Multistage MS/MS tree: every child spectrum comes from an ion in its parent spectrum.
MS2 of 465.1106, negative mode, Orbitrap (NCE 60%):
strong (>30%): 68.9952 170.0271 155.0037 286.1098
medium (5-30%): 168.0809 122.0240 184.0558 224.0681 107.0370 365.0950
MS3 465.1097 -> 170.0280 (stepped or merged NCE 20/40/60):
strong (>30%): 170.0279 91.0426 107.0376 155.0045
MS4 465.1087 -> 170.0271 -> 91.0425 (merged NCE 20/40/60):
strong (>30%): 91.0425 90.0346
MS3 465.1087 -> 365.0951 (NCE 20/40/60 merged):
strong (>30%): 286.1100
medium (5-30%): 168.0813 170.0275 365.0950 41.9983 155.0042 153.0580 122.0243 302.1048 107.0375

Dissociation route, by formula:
C22H20F3N2O4S- -(C15H12F3NO2)-> C7H8NO2S-
What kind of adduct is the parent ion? [M-H]-. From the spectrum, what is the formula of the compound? C22H21F3N2O4S. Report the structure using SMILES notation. c1cc(S(C)(=O)=O)ccc1NC(=O)c1cn(CCO)c(-c2ccccc2C(F)(F)F)c1C. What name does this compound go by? Esaxerenone.
